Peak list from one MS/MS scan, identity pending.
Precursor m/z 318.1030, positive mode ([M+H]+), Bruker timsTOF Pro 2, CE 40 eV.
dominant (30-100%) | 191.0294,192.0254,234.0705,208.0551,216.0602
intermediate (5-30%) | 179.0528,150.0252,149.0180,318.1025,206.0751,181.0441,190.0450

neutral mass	317.0946
precursor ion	C14H16N5O2S+
fragments	234.0705 C11H12N3OS+; 216.0602 C11H10N3S+; 208.0551 C9H10N3OS+; 206.0751 C10H12N3S+; 192.0254 C8H6N3OS+; 191.0294 C9H7N2OS+; 150.0252 C7H6N2S+; 149.0180 C7H5N2S+
formula	C14H15N5O2S
rdbe	10
groups	alcohol, aniline nitrogen, pyrrolidine, thiophene, pyrimidine
name	(3R,5R)-5-(5-methyl-1,3,4-oxadiazol-2-yl)-1-{6-methylthieno[2,3-d]pyrimidin-4-yl}pyrrolidin-3-ol
smiles	Cc1nnc(C2CC(O)CN2c2ncnc3sc(C)cc23)o1
